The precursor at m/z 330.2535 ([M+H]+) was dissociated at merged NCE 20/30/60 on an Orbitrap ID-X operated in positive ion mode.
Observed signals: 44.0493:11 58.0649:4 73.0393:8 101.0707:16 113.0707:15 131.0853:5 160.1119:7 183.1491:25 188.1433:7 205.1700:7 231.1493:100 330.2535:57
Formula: C20H31N3O
Smiles: O=C(NCCCN1CCC(c2ccccc2)C1)NC1CCCCC1
